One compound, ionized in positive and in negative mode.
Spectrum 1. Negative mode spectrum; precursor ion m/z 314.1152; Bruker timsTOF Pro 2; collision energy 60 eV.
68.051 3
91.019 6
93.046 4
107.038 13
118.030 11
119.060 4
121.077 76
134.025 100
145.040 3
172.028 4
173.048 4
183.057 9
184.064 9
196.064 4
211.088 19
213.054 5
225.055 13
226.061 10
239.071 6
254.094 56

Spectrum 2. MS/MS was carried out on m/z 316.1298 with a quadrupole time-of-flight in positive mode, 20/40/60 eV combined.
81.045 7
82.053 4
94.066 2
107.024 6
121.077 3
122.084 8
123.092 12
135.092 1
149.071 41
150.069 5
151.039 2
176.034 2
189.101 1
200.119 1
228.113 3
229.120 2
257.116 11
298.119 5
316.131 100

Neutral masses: 315.1225 from 314.1152 as [M-H]-; 315.1225 from 316.1298 as [M+H]+.
Which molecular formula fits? C16H17N3O4
Dominant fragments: from the [M+H]+ precursor, 149.071 C8H9N2O+; 123.092 C7H11N2+; 122.084 C7H10N2+; 107.024 C5H3N2O+; 81.045 C4H5N2+
Propose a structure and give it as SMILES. COc1cc(NC(=O)c2cnc3n2CCCC3)ccc1C(=O)O
